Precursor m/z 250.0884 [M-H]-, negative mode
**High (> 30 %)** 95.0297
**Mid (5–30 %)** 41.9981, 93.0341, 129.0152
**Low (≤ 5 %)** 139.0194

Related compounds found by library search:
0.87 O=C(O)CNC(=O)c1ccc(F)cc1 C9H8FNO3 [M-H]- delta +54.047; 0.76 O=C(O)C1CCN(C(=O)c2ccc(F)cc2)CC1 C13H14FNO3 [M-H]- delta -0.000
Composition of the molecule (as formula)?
C13H14FNO3
Annotated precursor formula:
C13H13FNO3-
Which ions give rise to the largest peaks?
95.0297 C6H4F-; 93.0341 C6H5O-; 41.9981 CNO-
Which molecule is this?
1-(4-fluorobenzoyl)piperidine-3-carboxylic Acid
Give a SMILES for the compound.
O=C(O)C1CCCN(C(=O)c2ccc(F)cc2)C1
MS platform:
Orbitrap ID-X
Energy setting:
NCE 60%
